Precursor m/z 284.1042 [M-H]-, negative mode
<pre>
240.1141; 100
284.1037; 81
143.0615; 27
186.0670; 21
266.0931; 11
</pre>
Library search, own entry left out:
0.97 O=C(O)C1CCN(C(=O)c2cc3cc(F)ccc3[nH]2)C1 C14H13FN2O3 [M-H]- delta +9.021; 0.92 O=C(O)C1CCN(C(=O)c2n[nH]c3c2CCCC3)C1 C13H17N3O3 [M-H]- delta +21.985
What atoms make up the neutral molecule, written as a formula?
C15H15N3O3
Major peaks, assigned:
266.0931 C15H12N3O2-, 240.1141 C14H14N3O-, 186.0670 C10H8N3O-, 143.0615 C9H7N2-
Structure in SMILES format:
c1ccccc1-c1cc(C(=O)N2CCC(C(=O)O)C2)n[nH]1
Compound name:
1-(5-phenyl-1H-pyrazole-3-carbonyl)pyrrolidine-3-carboxylic acid
Instrument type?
Bruker timsTOF Pro 2
Which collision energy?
stepped 20/40/60 eV
Collision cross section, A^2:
169.9
